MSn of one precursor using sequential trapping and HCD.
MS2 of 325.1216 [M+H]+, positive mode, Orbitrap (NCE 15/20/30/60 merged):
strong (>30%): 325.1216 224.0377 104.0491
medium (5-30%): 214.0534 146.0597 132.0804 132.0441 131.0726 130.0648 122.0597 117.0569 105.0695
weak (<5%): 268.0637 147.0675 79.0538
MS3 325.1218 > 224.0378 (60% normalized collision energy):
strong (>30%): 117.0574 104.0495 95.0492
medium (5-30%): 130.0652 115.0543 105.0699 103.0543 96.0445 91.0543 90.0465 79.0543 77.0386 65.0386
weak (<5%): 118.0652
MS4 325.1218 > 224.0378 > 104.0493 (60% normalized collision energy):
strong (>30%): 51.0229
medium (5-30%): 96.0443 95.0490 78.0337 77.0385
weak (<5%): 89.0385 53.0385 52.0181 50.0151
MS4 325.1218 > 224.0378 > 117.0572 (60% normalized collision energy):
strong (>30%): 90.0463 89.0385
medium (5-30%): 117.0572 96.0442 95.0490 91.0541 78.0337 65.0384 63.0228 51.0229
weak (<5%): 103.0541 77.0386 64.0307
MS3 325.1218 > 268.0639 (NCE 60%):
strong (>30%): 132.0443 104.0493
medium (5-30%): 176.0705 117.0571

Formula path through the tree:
C15H21N2O4S+ -(C5H11NO)-> C10H10NO3S+ -(C3H4O3S)-> C7H6N+
C15H21N2O4S+ -(C5H11NO)-> C10H10NO3S+ -(C2H3O3S)-> C8H7N+
C15H21N2O4S+ -(C3H7N)-> C12H14NO4S+
Formula	C15H20N2O4S
Smiles	C(=O)(c1cccc(N2CCCS2(=O)=O)c1)N1CCOC(C)C1
